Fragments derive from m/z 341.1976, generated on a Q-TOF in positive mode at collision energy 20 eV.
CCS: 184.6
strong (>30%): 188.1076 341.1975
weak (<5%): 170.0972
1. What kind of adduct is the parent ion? [M+H]+
2. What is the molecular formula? C19H24N4O2
3. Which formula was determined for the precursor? C19H25N4O2+
4. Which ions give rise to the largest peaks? 188.1076 C12H14NO+
5. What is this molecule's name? N-[(1S,2R,3R)-3-hydroxy-2-(1H-pyrazol-1-yl)cyclobutyl]-5-methyl-2-(pyrrolidin-1-yl)benzamide
6. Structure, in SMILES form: Cc1ccc(N2CCCC2)c(C(=O)NC2CC(O)C2n2cccn2)c1
